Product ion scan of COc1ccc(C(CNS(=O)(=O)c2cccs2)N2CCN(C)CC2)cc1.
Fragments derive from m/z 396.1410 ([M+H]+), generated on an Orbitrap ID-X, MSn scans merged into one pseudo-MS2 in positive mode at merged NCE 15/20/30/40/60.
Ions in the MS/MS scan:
over 30% | 101.107	133.052	134.060	146.957	148.076	149.083	296.041	396.141
5 to 30% | 58.065	79.054	117.057	203.053
